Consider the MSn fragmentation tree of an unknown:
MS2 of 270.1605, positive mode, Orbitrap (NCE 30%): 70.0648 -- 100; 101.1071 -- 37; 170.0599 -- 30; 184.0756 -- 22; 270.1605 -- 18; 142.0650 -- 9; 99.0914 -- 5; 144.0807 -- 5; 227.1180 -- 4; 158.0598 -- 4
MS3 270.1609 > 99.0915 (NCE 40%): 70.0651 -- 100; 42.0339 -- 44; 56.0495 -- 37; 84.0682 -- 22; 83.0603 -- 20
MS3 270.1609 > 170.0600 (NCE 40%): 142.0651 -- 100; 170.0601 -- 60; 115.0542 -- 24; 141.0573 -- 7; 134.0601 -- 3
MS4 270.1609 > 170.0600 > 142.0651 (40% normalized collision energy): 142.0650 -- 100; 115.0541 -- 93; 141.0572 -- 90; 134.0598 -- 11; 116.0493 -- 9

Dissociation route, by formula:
C16H20N3O+ -(C5H12N2)-> C11H8NO+ -(CO)-> C10H8N+
Q: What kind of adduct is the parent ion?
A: [M+H]+
Q: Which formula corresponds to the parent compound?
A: C16H19N3O
Q: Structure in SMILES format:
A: C1Cc2ccccc2C1Cc1nc(C2CCCN2)no1
